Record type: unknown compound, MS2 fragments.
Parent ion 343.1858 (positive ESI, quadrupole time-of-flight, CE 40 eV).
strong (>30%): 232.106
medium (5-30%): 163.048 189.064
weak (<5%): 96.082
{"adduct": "[M+H]+", "formula": "C15H21F3N6", "smiles": "CCCn1ncnc1CN1CCCC(c2ncc(C(F)(F)F)[nH]2)C1"}
